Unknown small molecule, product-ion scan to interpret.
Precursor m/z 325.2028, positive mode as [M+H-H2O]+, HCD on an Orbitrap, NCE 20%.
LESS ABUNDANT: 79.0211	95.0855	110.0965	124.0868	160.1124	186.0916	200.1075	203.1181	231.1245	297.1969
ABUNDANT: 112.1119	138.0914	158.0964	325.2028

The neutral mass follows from [M+H-H2O]+ as 325.2028 + 17.0033 = 342.2061 Da.
How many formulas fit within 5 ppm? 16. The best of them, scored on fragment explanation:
C10H28FN8O2P +1.2 ppm, 95%
C19H26N4O2 +1.5 ppm, 95%
C9H24F2N10O2 +2.7 ppm, 95%
Tie-break: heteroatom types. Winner C19H26N4O2 (+1.5 ppm, RDBE 9); runner-up C9H24F2N10O2 needs more element kinds.
Explaining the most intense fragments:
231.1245 C12H15N4O+, loss of C7H10
138.0914 C8H12NO+, loss of C11H13N3
112.1119 C7H14N+, loss of C12H11N3O
110.0965 C7H12N+, loss of C12H13N3O
95.0855 C7H11+, loss of C12H14N4O
Annotated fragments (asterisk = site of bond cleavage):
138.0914 *C(=O)N1CCCC1C(*)(C)C
112.1119 *N1CCCC1C(*)(C)C
110.0965 *N1CCCC1C(*)(C)C
Annotation: Cc1ccc(-n2nnc(CC(=O)N3CCCC3C(C)(C)O)c2C)cc1, C19H26N4O2
